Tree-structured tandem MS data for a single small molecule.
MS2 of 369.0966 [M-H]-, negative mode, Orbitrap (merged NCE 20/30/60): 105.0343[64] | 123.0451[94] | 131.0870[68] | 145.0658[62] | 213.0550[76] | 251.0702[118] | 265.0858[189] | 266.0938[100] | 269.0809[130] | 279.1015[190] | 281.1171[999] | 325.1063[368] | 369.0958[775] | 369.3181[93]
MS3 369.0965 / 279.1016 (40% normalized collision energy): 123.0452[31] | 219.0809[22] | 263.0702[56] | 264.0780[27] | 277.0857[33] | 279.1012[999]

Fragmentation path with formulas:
C20H17O7-, minus C2H2O4 gives C18H15O3-
Formula: C20H18O7
Class: Depsides and depsidones
Smiles: CC=C(C)c1c2c(c(C)c(O)c1C(=O)O)OC(=O)c1c(C)cc(O)cc1O2
Name: aspergillusidone A
